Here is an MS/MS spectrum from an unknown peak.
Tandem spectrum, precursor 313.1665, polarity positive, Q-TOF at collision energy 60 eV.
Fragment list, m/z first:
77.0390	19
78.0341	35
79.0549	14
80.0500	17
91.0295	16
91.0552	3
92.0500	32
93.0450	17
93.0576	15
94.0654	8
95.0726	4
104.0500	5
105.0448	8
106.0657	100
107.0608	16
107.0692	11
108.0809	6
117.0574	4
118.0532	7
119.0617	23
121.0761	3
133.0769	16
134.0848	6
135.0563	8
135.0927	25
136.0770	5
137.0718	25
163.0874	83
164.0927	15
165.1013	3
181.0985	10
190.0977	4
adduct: [M+H]+
neutral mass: 312.1586
precursor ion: C17H21N4O2+
fragments: 163.0874 C9H11N2O+; 137.0718 C7H9N2O+; 135.0927 C8H11N2+; 119.0617 C7H7N2+; 106.0657 C7H8N+; 92.0500 C6H6N+; 78.0341 C5H4N+; 77.0390 C6H5+
formula: C17H20N4O2
rdbe: 10
groups: amide; pyridine; morpholine
smiles: O=C(NCCc1cccnc1)c1cc(N2CCOCC2)ccn1
